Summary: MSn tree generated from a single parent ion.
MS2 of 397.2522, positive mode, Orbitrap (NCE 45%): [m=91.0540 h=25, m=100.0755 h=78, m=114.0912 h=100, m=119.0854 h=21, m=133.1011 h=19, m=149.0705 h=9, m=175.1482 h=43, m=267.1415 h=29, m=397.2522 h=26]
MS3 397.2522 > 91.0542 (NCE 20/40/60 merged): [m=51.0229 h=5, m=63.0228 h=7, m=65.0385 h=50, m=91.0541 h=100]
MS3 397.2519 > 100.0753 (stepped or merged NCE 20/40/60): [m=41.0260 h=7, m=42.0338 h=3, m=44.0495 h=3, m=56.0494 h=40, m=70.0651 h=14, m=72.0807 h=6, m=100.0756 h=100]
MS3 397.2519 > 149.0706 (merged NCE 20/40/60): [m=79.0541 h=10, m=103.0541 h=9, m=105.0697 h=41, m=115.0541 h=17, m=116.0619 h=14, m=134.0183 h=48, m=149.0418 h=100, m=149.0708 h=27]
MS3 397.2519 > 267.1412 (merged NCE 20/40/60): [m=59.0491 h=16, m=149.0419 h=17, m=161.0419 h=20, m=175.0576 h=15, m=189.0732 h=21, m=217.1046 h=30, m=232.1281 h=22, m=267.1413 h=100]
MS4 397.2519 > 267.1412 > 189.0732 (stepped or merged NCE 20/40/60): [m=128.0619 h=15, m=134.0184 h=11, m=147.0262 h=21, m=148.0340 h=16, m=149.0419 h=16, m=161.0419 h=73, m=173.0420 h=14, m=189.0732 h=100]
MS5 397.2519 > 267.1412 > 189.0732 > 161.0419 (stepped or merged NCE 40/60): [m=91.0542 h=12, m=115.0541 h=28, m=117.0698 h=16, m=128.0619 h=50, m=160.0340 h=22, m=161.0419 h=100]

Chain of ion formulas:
C21H37N2O3S+ -(C16H27NO2S)-> C5H10NO+
C21H37N2O3S+ -(C6H14N2O)-> C15H23O2S+ -(C3H10O2)-> C12H13S+ -(C2H4)-> C10H9S+
The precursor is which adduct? [M+H]+. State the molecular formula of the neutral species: C21H36N2O3S. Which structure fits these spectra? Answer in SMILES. CC(C)c1cc(C(C)C)c(S(=O)(=O)NCCN2CCOCC2)c(C(C)C)c1.
